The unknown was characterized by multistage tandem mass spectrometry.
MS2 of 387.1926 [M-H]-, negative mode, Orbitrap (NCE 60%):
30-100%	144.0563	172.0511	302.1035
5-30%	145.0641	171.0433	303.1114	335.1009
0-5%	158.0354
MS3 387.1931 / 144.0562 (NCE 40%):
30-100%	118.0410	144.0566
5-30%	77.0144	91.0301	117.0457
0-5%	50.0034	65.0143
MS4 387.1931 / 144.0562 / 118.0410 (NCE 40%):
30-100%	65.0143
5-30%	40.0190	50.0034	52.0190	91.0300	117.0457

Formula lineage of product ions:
C22H23N6O-, minus C14H17N3O gives C8H6N3-, minus C2H2 gives C6H4N3-
1. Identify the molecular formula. C22H24N6O
2. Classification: Organoheterocyclic compounds / Benzimidazoles
3. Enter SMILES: CC1CCCN1Cc1nc2ccc(NC(=O)c3ccc4c(cnn4C)c3)cc2[nH]1
